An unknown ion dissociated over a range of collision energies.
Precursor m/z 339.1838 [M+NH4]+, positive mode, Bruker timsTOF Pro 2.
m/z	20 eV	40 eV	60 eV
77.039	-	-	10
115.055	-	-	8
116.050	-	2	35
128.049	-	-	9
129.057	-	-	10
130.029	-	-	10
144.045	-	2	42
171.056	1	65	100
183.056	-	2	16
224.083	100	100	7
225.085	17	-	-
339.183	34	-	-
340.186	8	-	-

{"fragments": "116.050 C8H6N+; 77.039 C6H5+", "formula": "C16H23N3O2S", "smiles": "O=S(=O)(N1CCc2ccccc2C1)N1CCN2CCCC2C1"}
